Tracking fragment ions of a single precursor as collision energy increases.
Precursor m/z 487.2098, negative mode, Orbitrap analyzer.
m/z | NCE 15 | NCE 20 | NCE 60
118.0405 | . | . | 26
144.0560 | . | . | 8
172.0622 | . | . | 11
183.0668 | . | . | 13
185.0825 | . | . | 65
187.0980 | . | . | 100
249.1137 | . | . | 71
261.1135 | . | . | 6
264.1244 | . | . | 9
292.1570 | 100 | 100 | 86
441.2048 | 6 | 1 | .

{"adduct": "[M+HCOO]-", "fragments": "292.1570 C17H18N5-, 118.0405 C6H4N3-", "formula": "C25H26N6O2", "smiles": "COc1ccc(NC(=O)N2CCC3(C2)Nc2cccnc2N=C3NCc2ccccc2)cc1"}
